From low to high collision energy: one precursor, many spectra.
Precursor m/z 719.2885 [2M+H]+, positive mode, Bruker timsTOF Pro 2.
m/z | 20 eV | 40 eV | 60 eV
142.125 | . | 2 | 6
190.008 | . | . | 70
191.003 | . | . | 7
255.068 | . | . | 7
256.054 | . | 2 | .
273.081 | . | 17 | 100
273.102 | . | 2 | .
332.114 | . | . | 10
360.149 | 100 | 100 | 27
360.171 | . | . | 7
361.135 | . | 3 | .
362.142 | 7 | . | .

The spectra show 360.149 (C17H22N5O2S+) as the strongest signal at low energy, with 273.081 (C13H13N4OS+) taking its place at high energy.
What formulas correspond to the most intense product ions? 360.149 C17H22N5O2S+, 273.081 C13H13N4OS+, 190.008 C8H4N3OS+
Which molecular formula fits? C17H21N5O2S
Proposed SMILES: CC1C(N2CCOCC2)CCN1C(=O)c1csc(-c2cnccn2)n1
